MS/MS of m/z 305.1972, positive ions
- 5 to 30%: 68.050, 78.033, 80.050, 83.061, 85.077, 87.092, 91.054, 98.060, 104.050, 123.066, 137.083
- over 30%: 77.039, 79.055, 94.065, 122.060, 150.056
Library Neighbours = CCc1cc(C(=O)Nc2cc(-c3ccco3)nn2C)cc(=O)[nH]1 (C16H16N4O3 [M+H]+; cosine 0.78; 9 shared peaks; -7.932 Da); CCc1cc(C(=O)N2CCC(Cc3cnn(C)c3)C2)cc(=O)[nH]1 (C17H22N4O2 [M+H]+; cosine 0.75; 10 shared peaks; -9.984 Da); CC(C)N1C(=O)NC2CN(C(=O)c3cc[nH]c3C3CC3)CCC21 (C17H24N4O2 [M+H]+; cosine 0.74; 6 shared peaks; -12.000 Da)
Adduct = [M+H]+
Formula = C16H24N4O2
Groups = amide; secondary amine; tertiary amine; pyridine; piperazine; pyrrolidine
Smiles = CCc1cc(C(=O)N2CCC(N3CCNCC3)C2)cc(=O)[nH]1
Instrument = Bruker timsTOF Pro 2
Collision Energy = 60 eV
Ccs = 173.6
